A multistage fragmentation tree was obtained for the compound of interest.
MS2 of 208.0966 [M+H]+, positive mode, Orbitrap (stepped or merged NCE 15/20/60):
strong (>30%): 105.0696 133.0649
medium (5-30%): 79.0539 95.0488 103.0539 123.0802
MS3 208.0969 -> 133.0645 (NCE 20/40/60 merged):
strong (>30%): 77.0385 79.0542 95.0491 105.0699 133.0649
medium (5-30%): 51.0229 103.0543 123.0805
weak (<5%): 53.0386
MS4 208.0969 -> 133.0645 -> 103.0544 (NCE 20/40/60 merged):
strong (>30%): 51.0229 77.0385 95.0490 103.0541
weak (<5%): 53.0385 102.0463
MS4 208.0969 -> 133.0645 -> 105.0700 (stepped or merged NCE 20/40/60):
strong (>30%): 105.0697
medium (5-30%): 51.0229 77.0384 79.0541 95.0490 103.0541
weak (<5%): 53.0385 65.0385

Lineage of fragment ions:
C11H14NO3+ -(C2H5NO2)-> C9H9O+ -(CH2O)-> C8H7+
C11H14NO3+ -(C2H5NO2)-> C9H9O+ -(CO)-> C8H9+
{"formula": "C11H13NO3", "smiles": "Cc1ccc(C(=O)NCC(=O)O)cc1C", "name": "3,4-Dimethylhippuric acid"}
